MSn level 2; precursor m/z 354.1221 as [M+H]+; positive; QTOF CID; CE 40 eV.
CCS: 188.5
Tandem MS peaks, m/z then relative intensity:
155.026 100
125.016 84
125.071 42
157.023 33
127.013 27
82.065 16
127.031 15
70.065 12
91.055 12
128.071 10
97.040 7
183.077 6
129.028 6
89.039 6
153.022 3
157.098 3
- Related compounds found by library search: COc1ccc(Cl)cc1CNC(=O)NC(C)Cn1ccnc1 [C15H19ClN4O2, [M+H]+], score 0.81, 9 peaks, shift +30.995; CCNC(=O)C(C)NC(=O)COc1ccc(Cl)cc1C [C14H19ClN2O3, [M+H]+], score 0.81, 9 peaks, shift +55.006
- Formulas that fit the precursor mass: C13H21ClFN3O5 (-1.6 ppm), C16H20ClN3O4 (+1.7 ppm), C11H21Cl2N7O2 (+4.1 ppm), C9H22F3N5O2S2 (-5.3 ppm); 82 CHNOPSFCl formulas within 10 ppm
- Formula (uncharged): C16H20ClN3O4
- Any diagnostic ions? 125.016 = chlorobenzyl; 91.055 = benzyl/tropylium
- List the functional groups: lactam, methoxy, urea, benzene ring, piperidine, aryl chloride
- Top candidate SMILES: COc1ccc(Cl)cc1CNC(=O)N1CCC2(CC1)NC(=O)CO2
